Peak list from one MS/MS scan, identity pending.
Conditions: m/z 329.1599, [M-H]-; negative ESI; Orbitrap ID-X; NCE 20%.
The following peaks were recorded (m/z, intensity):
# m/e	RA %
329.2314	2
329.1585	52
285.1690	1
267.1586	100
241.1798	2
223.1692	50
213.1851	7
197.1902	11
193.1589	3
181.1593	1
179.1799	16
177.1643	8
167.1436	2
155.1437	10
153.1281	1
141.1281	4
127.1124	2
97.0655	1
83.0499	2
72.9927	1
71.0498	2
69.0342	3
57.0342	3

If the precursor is [M-H]-, then M = 329.1599 + 1.0073 = 330.1672 Da.
22 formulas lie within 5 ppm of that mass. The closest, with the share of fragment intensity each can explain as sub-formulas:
C10H27N4O6P +1.1 ppm, 83%
C16H26O7 -2.0 ppm, 100%
C17H27FO3S +2.1 ppm, 100%
C9H23FN6O6 +2.6 ppm, 78%
Rather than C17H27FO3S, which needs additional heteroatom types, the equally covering C16H26O7 is selected (-2.0 ppm, RDBE 4).
Fragment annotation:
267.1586 C15H23O4-, loss of CH2O3
223.1692 C14H23O2-, loss of C2H2O5
213.1851 C13H25O2-, loss of C3O5
197.1902 C13H25O-, loss of C3O6
177.1643 C13H21-, loss of C3H4O7
155.1437 C10H19O-, loss of C6H6O6
141.1281 C9H17O-, loss of C7H8O6
57.0342 C3H5O-, loss of C13H20O6
Assigned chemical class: Tricarboxylic acids and derivatives
The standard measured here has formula C16H26O7 and structure CCCCCCCCCCC1C(=O)OC(C(=O)O)C1(O)C(=O)O.
